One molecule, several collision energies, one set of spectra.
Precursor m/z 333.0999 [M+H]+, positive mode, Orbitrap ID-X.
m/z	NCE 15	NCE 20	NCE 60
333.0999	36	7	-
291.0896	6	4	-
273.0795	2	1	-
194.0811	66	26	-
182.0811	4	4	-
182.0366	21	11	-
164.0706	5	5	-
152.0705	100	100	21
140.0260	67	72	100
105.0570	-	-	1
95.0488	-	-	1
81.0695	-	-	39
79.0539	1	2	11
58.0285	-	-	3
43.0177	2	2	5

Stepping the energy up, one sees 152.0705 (C8H10NO2+) lose its lead to 140.0260 (C7H7ClN+).
Which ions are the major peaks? 182.0366 C9H9ClNO+, 152.0705 C8H10NO2+, 140.0260 C7H7ClN+, 81.0695 C6H9+, 79.0539 C6H7+. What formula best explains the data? C17H17ClN2O3. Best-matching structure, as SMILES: CC(=O)N(CN1C(=O)C2CC=CCC2C1=O)c1cccc(Cl)c1.
